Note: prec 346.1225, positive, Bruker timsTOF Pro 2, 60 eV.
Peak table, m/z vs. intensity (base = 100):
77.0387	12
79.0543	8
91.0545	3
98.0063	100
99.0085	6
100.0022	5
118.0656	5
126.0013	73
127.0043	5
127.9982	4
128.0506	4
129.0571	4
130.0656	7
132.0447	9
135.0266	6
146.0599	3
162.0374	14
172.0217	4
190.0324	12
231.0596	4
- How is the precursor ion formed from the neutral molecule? [M+H]+
- Neutral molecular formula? C17H19N3O3S
- Compound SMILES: Cc1ncc(C(=O)Nc2ccc(C)c(C(=O)N3CCOCC3)c2)s1
- Proper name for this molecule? 2-methyl-N-[4-methyl-3-(morpholine-4-carbonyl)phenyl]-1,3-thiazole-5-carboxamide
